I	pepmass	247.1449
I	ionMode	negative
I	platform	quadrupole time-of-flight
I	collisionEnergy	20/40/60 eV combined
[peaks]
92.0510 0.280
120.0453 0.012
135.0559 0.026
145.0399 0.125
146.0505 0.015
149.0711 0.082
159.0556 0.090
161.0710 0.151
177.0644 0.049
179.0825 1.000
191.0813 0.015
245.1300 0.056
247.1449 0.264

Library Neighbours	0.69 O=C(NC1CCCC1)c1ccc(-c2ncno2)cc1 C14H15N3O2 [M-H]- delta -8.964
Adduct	[M-H]-
Formula	C14H20N2O2
Smiles	C=CCCCNc1ccccc1C(=O)NCCO
